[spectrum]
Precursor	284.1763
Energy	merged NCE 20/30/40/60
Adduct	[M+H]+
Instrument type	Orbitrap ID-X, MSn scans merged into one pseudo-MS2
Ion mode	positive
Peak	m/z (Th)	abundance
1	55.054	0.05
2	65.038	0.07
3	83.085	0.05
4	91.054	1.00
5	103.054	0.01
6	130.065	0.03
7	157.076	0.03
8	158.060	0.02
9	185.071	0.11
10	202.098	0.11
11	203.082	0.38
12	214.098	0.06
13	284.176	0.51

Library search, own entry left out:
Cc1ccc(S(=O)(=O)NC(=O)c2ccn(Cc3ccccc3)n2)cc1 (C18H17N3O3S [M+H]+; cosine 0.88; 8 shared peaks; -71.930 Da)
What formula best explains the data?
C17H21N3O
What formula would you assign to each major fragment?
202.098 C11H12N3O+; 185.071 C11H9N2O+; 91.054 C7H7+
Which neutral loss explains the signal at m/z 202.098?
C6H10
Do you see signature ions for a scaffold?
91.054 = benzyl/tropylium
Double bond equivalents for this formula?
9
What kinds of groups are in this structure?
amide; benzene ring; pyrrolidine; pyrazole
Canonical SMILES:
CC1(C)CCCN1C(=O)c1ccn(Cc2ccccc2)n1
